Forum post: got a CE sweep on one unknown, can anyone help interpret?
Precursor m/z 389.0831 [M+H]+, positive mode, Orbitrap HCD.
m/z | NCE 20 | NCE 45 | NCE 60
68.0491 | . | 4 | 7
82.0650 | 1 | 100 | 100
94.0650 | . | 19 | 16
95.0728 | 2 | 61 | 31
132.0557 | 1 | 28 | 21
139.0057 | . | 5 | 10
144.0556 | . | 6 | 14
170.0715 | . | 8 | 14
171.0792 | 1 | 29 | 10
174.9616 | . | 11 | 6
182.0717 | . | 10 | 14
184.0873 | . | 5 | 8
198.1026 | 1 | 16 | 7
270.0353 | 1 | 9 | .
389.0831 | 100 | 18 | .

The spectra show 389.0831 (C18H18ClN4O2S+) as the strongest signal at low energy, with 82.0650 (C5H8N+) taking its place at high energy.
1. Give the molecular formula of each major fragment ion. 198.1026 C12H12N3+, 182.0717 C11H8N3+, 174.9616 C6H4ClO2S+, 171.0792 C10H9N3+, 170.0715 C10H8N3+, 144.0556 C8H6N3+, 132.0557 C7H6N3+, 95.0728 C6H9N+
2. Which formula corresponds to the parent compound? C18H17ClN4O2S
3. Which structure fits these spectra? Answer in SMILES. N#Cc1ccc(N2CC3CCN(S(=O)(=O)c4ccccc4Cl)C3C2)nc1
